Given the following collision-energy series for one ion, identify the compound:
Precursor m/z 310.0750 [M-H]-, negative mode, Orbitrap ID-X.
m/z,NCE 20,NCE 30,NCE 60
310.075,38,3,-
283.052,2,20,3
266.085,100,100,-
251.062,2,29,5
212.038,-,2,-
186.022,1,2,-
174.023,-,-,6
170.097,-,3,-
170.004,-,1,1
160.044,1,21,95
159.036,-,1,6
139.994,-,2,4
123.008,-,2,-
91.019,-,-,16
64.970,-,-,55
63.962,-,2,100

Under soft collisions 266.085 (C13H16NO3S-) leads; under hard collisions 63.962 (O2S-) leads.
1. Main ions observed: 283.052 C12H13NO5S-; 266.085 C13H16NO3S-; 251.062 C12H13NO3S-; 160.044 C6H10NO2S-; 91.019 C6H3O-; 64.970 HO2S-; 63.962 O2S-
2. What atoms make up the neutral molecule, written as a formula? C14H17NO5S
3. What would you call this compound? 4-[(cyclohex-3-en-1-yl)sulfamoyl]-3-methoxybenzoic acid
4. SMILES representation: COc1cc(C(=O)O)ccc1S(=O)(=O)NC1CC=CCC1
